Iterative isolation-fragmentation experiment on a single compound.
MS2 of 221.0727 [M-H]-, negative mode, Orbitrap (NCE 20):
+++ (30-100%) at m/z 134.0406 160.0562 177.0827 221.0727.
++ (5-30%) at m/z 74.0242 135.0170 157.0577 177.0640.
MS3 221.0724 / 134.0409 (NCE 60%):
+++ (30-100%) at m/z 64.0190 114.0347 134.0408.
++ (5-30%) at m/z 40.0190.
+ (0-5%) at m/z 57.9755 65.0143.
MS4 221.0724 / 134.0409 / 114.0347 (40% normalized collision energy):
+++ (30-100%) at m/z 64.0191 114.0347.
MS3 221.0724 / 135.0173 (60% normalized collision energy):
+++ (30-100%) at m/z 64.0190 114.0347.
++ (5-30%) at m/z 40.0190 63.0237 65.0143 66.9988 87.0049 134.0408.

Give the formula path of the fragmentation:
C11H10FN2O2-, minus C3H5NO2 gives C8H5FN-, minus FH gives C8H4N-
formula: C11H11FN2O2
class: Indoles and derivatives
smiles: Fc1ccc2c(CC(N)C(=O)O)c[nH]c2c1
name: 6-Fluoro-DL-tryptophan
